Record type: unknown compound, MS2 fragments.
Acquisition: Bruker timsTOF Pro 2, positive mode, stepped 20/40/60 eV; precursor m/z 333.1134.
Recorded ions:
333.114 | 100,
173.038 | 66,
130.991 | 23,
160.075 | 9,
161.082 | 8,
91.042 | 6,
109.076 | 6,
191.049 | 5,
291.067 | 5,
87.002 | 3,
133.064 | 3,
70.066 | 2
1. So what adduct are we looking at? [M+H]+
2. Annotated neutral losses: C3H6 (propene) to 291.067
3. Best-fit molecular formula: C14H16N6O2S
4. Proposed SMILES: CC(C)n1cnc(S(=O)(=O)Nc2ncn(-c3ccccc3)n2)c1
